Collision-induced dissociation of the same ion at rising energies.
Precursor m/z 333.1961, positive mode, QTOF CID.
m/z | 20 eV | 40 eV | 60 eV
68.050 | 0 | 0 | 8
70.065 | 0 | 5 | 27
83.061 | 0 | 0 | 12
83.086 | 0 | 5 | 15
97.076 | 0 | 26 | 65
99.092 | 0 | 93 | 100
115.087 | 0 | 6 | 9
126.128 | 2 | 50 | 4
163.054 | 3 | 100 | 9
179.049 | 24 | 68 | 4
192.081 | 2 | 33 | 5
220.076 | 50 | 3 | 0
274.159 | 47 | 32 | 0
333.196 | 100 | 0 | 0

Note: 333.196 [C14H29N4O3S+] is the top peak at low CE, replaced by 99.092 [C5H11N2+] once the energy is high.
Adduct	[M+H]+
Formula	C14H28N4O3S
Smiles	CN(C1CCCCC1)S(=O)(=O)N1CCN(CCC(N)=O)CC1
